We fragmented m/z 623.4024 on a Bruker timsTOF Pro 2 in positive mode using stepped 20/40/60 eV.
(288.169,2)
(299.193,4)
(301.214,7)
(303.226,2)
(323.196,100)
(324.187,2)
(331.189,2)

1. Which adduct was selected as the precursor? [2M+Na]+
2. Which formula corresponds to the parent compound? C16H24N6
3. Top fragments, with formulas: 323.196 C16H24N6Na+
